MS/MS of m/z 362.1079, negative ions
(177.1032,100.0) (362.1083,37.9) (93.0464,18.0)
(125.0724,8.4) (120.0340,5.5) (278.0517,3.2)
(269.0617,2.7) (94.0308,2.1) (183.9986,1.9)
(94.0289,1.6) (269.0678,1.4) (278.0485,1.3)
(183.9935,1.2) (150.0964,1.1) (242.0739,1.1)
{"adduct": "[M-H]-", "candidate_formulas": "C18H19ClFN3O2 (+0.5 ppm), C13H16F3N5O4 (-0.7 ppm), C15H20ClF2N3O3 (-2.6 ppm), C11H13F4N9O (-7.6 ppm); 92 CHNOPSFCl formulas within 10 ppm", "formula": "C18H19ClFN3O2", "smiles": "CC(C)(C)C(=O)Nc1ccc(C(=O)NCc2ccc(F)c(Cl)c2)cn1", "name": "N-[(3-chloro-4-fluorophenyl)methyl]-6-(2,2-dimethylpropanamido)pyridine-3-carboxamide", "instrument": "Bruker timsTOF Pro 2", "collision_energy": "40 eV", "ccs": "199.4"}
